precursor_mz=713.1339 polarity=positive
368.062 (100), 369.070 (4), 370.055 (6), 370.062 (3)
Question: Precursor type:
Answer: [2M+Na]+
Question: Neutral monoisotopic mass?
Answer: 345.0718
Question: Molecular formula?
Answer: C15H15N5OS2
Question: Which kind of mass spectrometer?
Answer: Bruker timsTOF Pro 2
Question: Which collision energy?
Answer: 20 eV
Question: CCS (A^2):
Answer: 251.8
